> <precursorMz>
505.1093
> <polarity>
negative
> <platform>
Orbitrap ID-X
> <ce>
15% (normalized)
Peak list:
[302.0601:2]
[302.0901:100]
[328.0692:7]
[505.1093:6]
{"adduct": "[M-H]-", "candidate_formulas": "C19H26ClF3O10 (-0.2 ppm), C21H17F3N6O6 (+0.8 ppm), C13H27ClF4N6O4S2 (+1.2 ppm), C24H16F6N4O2 (-2.3 ppm), C28H11FN10 (+2.7 ppm); 269 CHNOPSFCl formulas within 5 ppm", "formula": "C24H16F6N4O2", "fragments": "302.0901 C16H11F3N3-", "rdbe": "16", "class": "Phenylpropanoids and polyketides > Stilbenes", "groups": "nitrile; urea; benzene ring; trifluoromethyl", "name": "Metaflumizone", "smiles": "N#Cc1ccc(CC(=NNC(=O)Nc2ccc(OC(F)(F)F)cc2)c2cccc(C(F)(F)F)c2)cc1"}
